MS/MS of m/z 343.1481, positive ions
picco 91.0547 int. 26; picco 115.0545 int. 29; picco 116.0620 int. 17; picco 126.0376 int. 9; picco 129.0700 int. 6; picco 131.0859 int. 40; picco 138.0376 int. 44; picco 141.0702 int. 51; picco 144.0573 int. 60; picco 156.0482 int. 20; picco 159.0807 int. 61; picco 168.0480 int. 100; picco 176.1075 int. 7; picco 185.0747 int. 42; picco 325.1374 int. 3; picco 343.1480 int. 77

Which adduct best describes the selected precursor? [M+H]+. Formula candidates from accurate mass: C19H22N2O2S (+1.8 ppm), C17H27O3PS (-3.0 ppm), C17H24FO4P (+3.5 ppm), C10H19N10O2P (-6.4 ppm), C13H22ClF3N4O (-7.6 ppm); 65 CHNOPSFCl formulas within 10 ppm. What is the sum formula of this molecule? C19H22N2O2S. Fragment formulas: 168.0480 C8H10NOS+; 159.0807 C11H11O+; 144.0573 C10H8O+. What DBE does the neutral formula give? 10. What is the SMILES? C1COCc2sc(CCNC(=O)C3CC3(C)c3ccccc3)nc21. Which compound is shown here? rac-(1R,2S)-2-methyl-2-phenyl-N-(2-{4H,6H,7H-pyrano[4,3-d][1,3]thiazol-2-yl}ethyl)cyclopropane-1-carboxamide. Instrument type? Bruker timsTOF Pro 2. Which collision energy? stepped 20/40/60 eV. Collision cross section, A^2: 187.4.
